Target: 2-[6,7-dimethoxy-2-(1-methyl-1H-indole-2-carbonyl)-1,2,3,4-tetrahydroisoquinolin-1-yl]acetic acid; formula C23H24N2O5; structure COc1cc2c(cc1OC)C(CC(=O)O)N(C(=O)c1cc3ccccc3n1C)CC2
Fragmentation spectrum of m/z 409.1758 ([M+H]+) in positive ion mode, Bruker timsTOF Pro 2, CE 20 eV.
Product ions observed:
**MAJOR, 30-100%** 158.0608 [C10H8NO+]	216.1027 [C13H14NO2+]	349.1552 [C21H21N2O3+]
**MODERATE, 5-30%** 132.0816 [C9H10N+]	192.1030 [C11H14NO2+]	234.1133 [C13H16NO3+]	236.0926 [C12H14NO4+]	260.0923 [C14H14NO4+]	391.1659 [C23H23N2O4+]	409.1770 [C23H25N2O5+]
**MINOR, 0-5%** 202.0874 [C12H12NO2+]	365.1860 [C22H25N2O3+]
CCS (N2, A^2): 203.2
